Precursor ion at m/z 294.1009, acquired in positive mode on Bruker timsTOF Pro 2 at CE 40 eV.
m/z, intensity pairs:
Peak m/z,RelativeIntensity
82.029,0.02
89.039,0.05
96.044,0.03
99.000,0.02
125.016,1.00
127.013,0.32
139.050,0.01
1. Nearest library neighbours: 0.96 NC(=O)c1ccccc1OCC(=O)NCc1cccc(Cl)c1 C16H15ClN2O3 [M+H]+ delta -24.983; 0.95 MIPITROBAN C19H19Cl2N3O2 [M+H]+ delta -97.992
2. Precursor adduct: [M+H]+
3. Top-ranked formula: C14H16ClN3O2
4. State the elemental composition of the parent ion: C14H17ClN3O2+
5. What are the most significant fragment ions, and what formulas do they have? 125.016 C7H6Cl+, 96.044 C5H6NO+, 89.039 C7H5+
6. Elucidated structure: C(=O)(NCc1cc(C)no1)N(C)Cc1cccc(Cl)c1
